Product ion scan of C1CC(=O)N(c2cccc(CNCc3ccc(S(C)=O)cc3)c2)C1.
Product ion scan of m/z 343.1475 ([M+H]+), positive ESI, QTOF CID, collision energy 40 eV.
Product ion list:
strong (>30%): 174.092 [C11H12NO+]
medium (5-30%): 107.050 118.066 [C8H8N+] 130.067 [C9H8N+] 146.097 [C10H12N+]
weak (<5%): 91.055 [C7H7+] 129.071 [C10H9+] 131.073 [C9H9N+]
